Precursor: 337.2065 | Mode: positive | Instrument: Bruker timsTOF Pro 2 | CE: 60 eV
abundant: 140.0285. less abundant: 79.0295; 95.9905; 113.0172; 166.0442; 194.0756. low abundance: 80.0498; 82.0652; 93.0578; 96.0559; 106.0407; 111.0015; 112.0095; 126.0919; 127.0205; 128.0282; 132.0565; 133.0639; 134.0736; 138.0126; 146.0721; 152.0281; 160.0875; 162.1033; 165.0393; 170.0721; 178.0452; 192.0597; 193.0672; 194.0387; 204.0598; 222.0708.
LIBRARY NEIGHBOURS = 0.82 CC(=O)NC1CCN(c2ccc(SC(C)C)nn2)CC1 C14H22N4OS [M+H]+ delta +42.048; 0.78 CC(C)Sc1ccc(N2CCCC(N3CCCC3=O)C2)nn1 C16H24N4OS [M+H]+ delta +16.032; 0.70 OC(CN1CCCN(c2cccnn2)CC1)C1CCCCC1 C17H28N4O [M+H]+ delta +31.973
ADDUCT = [M+H]+
CANDIDATE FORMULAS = C17H28N4OS (+2.5 ppm), C15H30FN2O3P (+4.2 ppm), C17H25FN4O2 (+9.1 ppm), C16H27F3N2O2 (-9.6 ppm); 24 CHNOPSFCl formulas within 10 ppm
FORMULA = C17H28N4OS
FRAGMENTS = 194.0756 C9H12N3S+; 166.0442 C7H8N3S+; 140.0285 C5H6N3S+; 113.0172 C4H5N2S+; 95.9905 C4H2NS+
SMILES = CC(C)Sc1ccc(N2CCC(C(=O)N(C)C(C)C)CC2)nn1
